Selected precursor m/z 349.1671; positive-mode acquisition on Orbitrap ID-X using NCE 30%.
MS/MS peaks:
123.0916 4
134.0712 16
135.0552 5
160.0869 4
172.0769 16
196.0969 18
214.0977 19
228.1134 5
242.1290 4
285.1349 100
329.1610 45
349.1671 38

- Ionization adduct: [M+H]+
- Formulas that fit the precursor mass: C17H21FN4O3 (+0.2 ppm), C9H23ClF2N8O2 (-0.7 ppm), C12H24F4N4OS (-2.5 ppm); 30 CHNOPSFCl formulas within 5 ppm
- Anyone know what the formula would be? C17H21FN4O3
- Product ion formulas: 329.1610 C17H21N4O3+; 285.1349 C15H17N4O2+; 214.0977 C12H12N3O+; 172.0769 C8H11FNO2+; 134.0712 C7H8N3+
- Tentative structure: Cc1cccc(-c2noc(CC3CCN(C(=O)OCCF)CC3)n2)n1
